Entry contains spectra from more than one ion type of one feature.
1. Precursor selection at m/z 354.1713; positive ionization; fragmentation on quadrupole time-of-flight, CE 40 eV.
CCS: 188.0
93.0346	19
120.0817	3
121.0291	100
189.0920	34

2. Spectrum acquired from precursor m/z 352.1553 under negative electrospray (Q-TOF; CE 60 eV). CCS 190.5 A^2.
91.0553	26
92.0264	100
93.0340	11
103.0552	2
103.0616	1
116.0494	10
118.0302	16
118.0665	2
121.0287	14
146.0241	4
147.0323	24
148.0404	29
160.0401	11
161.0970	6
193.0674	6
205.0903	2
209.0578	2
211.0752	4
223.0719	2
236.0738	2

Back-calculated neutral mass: 353.1640 from 354.1713 as [M+H]+, 353.1626 from 352.1553 as [M-H]-.
MolecularFormula:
C21H23NO4
Base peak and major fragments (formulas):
from the [M-H]- precursor, 148.0404 C8H6NO2-; 147.0323 C8H5NO2-; 118.0302 C7H4NO-; 92.0264 C6H4O-; 91.0553 C7H7-
Which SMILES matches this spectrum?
O=C(NC(Cc1ccccc1)C(=O)O)c1cccc(OC2CCCC2)c1
